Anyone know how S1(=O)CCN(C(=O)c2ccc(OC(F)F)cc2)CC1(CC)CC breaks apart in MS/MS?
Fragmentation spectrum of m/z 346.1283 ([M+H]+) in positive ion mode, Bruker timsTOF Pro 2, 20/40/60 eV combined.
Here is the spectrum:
-----
Ion at 76.0215, int. 5 C2H6NS+
Ion at 77.0055, int. 4 C2H5OS+
Ion at 93.0336, int. 6 C6H5O+
Ion at 121.0288, int. 60 C7H5O2+
Ion at 129.0609, int. 4 C6H11NS+
Ion at 130.0680, int. 3 C6H12NS+
Ion at 158.1003, int. 20 C8H16NS+
Ion at 171.0258, int. 100
Ion at 176.0707, int. 3 C10H10NO2+
Ion at 264.0497, int. 6 C10H12F2NO3S+
Ion at 270.1303, int. 13 C14H18F2NO2+
Ion at 346.1284, int. 47 C16H22F2NO3S+
-----
